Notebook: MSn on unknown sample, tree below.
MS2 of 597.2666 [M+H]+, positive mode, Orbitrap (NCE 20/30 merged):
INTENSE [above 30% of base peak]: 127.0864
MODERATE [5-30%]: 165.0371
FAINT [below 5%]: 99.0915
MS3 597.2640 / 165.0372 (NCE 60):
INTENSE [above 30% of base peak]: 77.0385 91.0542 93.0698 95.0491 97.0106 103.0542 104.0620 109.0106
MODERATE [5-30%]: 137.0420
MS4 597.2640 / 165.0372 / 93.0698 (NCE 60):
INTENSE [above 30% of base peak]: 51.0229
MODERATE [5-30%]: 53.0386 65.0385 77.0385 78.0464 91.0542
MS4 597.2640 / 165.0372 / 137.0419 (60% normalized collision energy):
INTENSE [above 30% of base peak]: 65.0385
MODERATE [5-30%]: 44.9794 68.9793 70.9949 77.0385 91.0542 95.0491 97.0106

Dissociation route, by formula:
C33H37N6O3S+, minus C24H28N6O2 gives C9H9OS+, minus C2OS gives C7H9+
C33H37N6O3S+, minus C24H28N6O2 gives C9H9OS+, minus CO gives C8H9S+
Proposed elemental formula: C33H36N6O3S
Structure, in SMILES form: Cc1c(NC(=O)c2cc3c(s2)CCCC3)cccc1-c1cn(C)c(=O)c(Nc2ccc(C3C(=O)N(C)CCN3C)cc2)n1
